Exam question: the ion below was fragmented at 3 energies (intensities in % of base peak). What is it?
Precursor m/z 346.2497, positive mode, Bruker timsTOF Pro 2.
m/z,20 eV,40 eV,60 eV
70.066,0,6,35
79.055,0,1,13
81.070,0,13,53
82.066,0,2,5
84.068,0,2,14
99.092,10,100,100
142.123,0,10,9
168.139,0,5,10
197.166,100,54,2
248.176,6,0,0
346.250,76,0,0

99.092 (C5H11N2+) becomes the base peak at high energy, while 197.166 (C11H21N2O+) holds that role at low energy.
Ion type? [M+H]+
What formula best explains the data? C20H31N3O2
What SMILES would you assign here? Cc1ccccc1NC(=O)CCN1CCN(C(=O)CCC(C)C)CC1
